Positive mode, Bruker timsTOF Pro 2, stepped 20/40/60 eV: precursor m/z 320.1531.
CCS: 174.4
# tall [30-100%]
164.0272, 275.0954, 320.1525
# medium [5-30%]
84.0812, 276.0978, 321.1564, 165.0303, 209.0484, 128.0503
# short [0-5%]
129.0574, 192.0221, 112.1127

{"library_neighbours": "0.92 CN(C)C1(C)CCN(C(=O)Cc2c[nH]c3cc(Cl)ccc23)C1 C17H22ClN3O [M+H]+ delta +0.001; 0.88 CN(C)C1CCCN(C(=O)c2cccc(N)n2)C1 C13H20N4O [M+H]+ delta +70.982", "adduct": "[M+H]+", "formula": "C17H22ClN3O", "smiles": "CN(C)C1CCCC1NC(=O)Cc1c[nH]c2ccc(Cl)cc12", "name": "2-(5-chloro-1H-indol-3-yl)-N-[(1R,2R)-2-(dimethylamino)cyclopentyl]acetamide"}
